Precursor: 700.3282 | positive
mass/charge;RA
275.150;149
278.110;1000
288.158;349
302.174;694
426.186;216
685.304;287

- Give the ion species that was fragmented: [M]+
- Give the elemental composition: C37H42F2N8O4
- MS2 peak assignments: 685.304 C36H39F2N8O4+; 278.110 C14H14F2N3O+; 275.150 C14H19N4O2+
- Which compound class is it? Piperazines
- Which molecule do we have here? Posaconazole
- Report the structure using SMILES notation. CCC(C(C)O)n1ncn(-c2ccc(N3CCN(c4ccc(OCC5COC(Cn6cncn6)(c6ccc(F)cc6F)C5)cc4)CC3)cc2)c1=O
- Instrument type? Orbitrap ID-X
- Which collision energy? NCE 20%
